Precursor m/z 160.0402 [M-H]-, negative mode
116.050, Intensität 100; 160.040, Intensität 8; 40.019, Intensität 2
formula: C9H7NO2
fragments: 116.050 C8H6N-
neutral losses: CO2 (carbon dioxide) to 116.050
np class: Alkaloids; Tryptophan alkaloids; Simple indole alkaloids
groups: carboxylic acid, benzene ring, indole
name: Indole-2-carboxylic acid
smiles: O=C(O)c1cc2ccccc2[nH]1
reported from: Strychnos cathayensis, Solanum lycopersicum
instrument: Orbitrap ID-X, MSn scans merged into one pseudo-MS2
collision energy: NCE 15/20/40/60 merged
